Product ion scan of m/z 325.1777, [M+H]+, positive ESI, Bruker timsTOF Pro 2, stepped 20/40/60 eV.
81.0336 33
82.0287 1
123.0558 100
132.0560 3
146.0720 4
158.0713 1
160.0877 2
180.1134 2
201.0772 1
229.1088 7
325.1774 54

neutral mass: 324.1699
formula: C17H20N6O
fragments: 229.1088 C12H13N4O+; 123.0558 C6H7N2O+; 81.0336 C5H5O+
smiles: Cc1cc(C(=O)N2CCCN(c3ncccc3C#N)CC2)n(C)n1
name: 2-[4-(1,3-dimethyl-1H-pyrazole-5-carbonyl)-1,4-diazepan-1-yl]pyridine-3-carbonitrile
